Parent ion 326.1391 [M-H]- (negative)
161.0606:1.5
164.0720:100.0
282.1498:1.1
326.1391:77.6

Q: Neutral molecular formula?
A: C19H21NO4
Q: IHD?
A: 10
Q: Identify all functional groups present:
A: carboxylic acid, amide, methoxy, benzene ring
Q: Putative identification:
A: 3-[(3-methoxy-2-methylphenyl)formamido]-3-(3-methylphenyl)propanoic acid
Q: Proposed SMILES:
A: COc1cccc(C(=O)NC(CC(=O)O)c2cccc(C)c2)c1C
Q: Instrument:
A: Bruker timsTOF Pro 2
Q: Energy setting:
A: 20 eV
Q: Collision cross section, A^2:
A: 188.3
